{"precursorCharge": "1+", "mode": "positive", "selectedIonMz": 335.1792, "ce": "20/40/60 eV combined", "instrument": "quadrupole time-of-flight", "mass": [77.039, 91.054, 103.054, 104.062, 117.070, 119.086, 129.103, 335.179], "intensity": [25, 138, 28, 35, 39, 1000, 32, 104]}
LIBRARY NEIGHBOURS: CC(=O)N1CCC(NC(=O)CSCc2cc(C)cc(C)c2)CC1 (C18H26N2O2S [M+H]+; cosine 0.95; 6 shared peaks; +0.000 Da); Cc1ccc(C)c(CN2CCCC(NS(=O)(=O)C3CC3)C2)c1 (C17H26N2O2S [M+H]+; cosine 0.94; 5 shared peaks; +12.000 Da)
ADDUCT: [M+H]+
FORMULA: C18H26N2O2S
SMILES: Cc1ccc(C)c(CSC(C)C(=O)N2CCC(C(N)=O)CC2)c1
